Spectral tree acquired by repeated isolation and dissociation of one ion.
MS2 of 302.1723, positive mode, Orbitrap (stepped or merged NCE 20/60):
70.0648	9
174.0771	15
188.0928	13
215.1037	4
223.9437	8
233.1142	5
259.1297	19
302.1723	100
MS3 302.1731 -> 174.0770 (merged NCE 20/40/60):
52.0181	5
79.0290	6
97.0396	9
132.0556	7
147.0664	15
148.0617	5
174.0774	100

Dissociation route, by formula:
C14H20N7O+ -(C6H12N2O)-> C8H8N5+
ADDUCT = [M+NH4]+
FORMULA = C14H16N6O
NAME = 2-((1-methyl-4-(phenylamino)-1H-pyrazolo(3,4-d)pyrimidin-6-yl)amino)ethanol
SMILES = C(O)CNc1nc(Nc2ccccc2)c2cnn(C)c2n1
